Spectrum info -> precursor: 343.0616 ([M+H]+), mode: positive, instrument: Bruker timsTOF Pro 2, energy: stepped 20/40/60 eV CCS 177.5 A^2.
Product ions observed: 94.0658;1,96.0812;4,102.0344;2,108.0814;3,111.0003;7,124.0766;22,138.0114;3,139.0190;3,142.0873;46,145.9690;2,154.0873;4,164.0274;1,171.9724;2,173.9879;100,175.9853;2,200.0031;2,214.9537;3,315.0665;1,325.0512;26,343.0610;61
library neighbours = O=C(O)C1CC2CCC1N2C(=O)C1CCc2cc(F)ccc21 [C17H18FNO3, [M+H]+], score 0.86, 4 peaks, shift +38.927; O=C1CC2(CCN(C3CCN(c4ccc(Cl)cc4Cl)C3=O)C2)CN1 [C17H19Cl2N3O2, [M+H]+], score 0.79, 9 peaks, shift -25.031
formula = C15H16Cl2N2O3
precursor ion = C15H17Cl2N2O3+
neutral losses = H2O (water) to 325.0512
groups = carboxylic acid, lactam, tertiary amine, benzene ring, pyrrolidine, aryl chloride
smiles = O=C(O)C1CCN(C2CCN(c3ccc(Cl)cc3Cl)C2=O)C1
